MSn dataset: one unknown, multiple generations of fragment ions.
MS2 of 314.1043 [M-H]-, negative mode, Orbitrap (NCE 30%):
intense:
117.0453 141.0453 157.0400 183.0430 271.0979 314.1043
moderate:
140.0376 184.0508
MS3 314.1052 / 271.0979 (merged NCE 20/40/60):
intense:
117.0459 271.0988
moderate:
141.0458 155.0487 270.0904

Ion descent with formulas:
C18H12N5O-, minus CHNO gives C17H11N4-
Determine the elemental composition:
C18H13N5O
Resolved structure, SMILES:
c1cc(-c2nc(Cn3cnc4ccccc43)no2)c2[nH]ccc2c1
